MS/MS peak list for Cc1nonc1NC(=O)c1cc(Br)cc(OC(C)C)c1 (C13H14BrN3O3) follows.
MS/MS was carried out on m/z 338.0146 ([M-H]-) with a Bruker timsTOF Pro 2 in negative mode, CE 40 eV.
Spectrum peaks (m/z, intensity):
High, >30%: 237.9381,169.9369,78.9187,280.9919
Mid, 5-30%: 238.9458
Low, <5%: 239.9464,223.9367
Collision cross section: 174.9
